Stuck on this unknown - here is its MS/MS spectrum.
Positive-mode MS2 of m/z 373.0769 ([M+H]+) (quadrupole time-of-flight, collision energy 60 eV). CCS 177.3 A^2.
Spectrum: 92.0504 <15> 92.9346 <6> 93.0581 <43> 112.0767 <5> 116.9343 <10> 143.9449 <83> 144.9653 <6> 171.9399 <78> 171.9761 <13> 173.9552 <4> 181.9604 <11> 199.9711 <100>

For [M+H]+ the neutral molecule weighs 373.0769 - 1.0073 = 372.0696.
The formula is C15H21BrN2O4 (+3.1 ppm, RDBE 6).
Top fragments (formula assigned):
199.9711 C7H7BrNO+, loss of C8H15NO3
181.9604 C7H5BrN+, loss of C8H17NO4
173.9552 C5H5BrNO+, loss of C10H17NO3
171.9761 C6H7BrN+, loss of C9H15NO4
171.9399 C5H3BrNO+, loss of C10H19NO3
143.9449 C4H3BrN+, loss of C11H19NO4
112.0767 C6H10NO+, loss of C9H12BrNO3
93.0581 C6H7N+, loss of C9H15BrNO4
92.0504 C6H6N+, loss of C9H16BrNO4
Match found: C15H21BrN2O4 / OC(=O)CCN(CC1CCCO1)C(=O)c1cc(Br)cn1CC
